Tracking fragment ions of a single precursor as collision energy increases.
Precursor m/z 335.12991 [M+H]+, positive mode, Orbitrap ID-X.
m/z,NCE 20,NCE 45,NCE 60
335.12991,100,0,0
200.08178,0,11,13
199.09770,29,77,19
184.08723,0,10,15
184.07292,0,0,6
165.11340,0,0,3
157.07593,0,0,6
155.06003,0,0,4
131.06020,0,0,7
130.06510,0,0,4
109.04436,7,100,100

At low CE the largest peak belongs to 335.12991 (C19H16FN4O+); by high CE, 109.04436 (C7H6F+) is largest.
Can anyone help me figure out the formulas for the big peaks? 199.09770 C11H11N4+; 109.04436 C7H6F+. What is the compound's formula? C19H15FN4O. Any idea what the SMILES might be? Cn1nccc1-c1cccc(-c2noc(Cc3ccccc3F)n2)c1. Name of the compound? 5-[(2-FLUOROPHENYL)METHYL]-3-[3-(1-METHYL-1H-PYRAZOL-5-YL)PHENYL]-1,2,4-OXADIAZOLE.
